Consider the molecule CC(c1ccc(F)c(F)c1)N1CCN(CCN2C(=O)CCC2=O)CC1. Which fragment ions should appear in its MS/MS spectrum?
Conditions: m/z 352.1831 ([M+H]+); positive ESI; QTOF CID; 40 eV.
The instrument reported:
(141.0514,100) = C8H7F2+; (126.0553,43) = C6H8NO2+; (212.1398,22) = C10H18N3O2+; (121.0451,9) = C8H6F+; (101.0390,8) = C8H5+; (98.0604,4) = C5H8NO+; (99.0919,3) = C5H11N2+; (169.0977,3) = C8H13N2O2+; (84.0684,2) = C4H8N2+; (91.0543,2) = C7H7+; (115.0357,2) = C6H5F2+
Ion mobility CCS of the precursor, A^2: 186.1
